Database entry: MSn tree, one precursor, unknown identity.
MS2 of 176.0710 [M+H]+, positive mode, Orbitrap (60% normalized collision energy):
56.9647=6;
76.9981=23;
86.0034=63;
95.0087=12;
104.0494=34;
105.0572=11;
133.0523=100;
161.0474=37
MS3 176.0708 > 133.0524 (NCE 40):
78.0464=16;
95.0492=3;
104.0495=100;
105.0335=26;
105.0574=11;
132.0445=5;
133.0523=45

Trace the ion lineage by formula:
C10H10NO2+ -(C2H3O)-> C8H7NO+
1. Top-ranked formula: C10H9NO2
2. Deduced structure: COc1c[nH]c(=O)c2ccccc12
3. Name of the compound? 4-methoxy-2h-isoquinolin-1-one
